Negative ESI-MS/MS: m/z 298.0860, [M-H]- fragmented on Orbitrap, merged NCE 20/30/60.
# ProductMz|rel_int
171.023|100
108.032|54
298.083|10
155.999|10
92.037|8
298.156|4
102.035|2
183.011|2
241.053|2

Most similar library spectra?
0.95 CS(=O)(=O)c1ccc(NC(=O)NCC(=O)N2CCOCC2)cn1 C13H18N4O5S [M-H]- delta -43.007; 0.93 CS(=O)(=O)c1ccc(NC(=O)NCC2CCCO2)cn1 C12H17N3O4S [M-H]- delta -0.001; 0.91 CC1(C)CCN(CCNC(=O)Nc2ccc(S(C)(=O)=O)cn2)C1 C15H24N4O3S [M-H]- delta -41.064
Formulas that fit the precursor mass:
C7H18ClN7O2S (+0.5 ppm), C13H10FN7O (+0.6 ppm), C11H19ClFNO5 (-1.0 ppm), C12H17N3O4S (-2.3 ppm), C10H11F2N7O2 (-3.2 ppm); 22 CHNOPSFCl formulas within 5 ppm
Formula:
C12H17N3O4S
Fragment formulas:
171.023 C6H7N2O2S-, 155.999 C5H4N2O2S-, 108.032 C5H4N2O-
Any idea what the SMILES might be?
CS(=O)(=O)c1ccc(NC(=O)NC2CCOCC2)cn1
